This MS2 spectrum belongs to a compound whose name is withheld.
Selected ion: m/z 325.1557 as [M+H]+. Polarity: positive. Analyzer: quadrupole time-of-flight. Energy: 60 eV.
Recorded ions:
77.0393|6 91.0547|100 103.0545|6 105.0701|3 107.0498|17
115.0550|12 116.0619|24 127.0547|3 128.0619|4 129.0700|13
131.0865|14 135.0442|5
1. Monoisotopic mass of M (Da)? 324.1474
2. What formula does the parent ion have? C19H21N2O3+
3. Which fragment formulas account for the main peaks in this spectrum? 116.0619 C9H8+; 107.0498 C7H7O+; 91.0547 C7H7+
4. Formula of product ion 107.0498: C7H7O+
5. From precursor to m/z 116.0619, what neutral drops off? C10H13N2O3
6. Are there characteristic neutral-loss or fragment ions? 91.0547 = benzyl/tropylium; 77.0393 = phenyl
7. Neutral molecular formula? C19H20N2O3
8. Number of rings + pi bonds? 11
9. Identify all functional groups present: carboxylic acid; urea; benzene ring
10. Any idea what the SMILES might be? O=C(NCc1ccc(C(=O)O)cc1)NCC1CC1c1ccccc1
